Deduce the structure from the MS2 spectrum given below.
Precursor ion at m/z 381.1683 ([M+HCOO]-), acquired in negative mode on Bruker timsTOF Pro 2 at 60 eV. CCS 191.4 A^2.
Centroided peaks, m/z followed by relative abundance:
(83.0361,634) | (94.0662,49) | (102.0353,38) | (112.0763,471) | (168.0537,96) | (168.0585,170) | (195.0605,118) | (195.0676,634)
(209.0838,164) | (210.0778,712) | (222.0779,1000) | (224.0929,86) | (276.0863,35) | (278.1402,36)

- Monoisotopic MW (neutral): 336.1699
- Give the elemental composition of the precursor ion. C19H21N6O3-
- Peak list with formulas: 222.0779 C12H8N5-, 210.0778 C11H8N5-, 209.0838 C12H9N4-, 195.0676 C11H7N4-, 112.0763 C6H10NO-
- The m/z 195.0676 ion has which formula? C11H7N4-
- To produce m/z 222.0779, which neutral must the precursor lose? C7H13NO3
- What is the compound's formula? C18H20N6O
- Unsaturation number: 12
- Annotated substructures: amide, aniline nitrogen, benzene ring, pyrrolidine, pyrimidine
- Putative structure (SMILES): CNC(=O)C1(C)CCN(c2cc(-c3ccccc3)nc3ncnn23)C1
